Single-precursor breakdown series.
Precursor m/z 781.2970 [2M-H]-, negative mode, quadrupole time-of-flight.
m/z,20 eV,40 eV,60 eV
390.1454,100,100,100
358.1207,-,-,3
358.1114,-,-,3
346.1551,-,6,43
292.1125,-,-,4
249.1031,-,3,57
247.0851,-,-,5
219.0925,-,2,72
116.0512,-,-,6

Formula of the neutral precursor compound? C22H21N3O4
Output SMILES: COc1cccc(-c2nn(-c3ccccc3)cc2C(=O)N2CCC(C(=O)O)C2)c1
